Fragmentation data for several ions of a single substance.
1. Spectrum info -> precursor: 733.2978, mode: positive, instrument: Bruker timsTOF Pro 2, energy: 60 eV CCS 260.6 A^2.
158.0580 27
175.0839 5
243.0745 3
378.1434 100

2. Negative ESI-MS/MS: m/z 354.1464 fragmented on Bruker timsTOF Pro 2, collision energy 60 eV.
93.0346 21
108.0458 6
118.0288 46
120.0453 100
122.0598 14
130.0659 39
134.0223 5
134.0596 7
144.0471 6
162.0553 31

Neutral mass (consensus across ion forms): 355.1543 from 733.2978 as [2M+Na]+, 355.1537 from 354.1464 as [M-H]-
{"formula": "C19H21N3O4", "fragments": "from the [M-H]- precursor, 144.0471 C9H6NO-; 108.0458 C6H6NO-; 93.0346 C6H5O-", "smiles": "Cc1cc(C)c(CNC(=O)CN2C(=O)C(C)Oc3ccccc32)c(=O)[nH]1"}
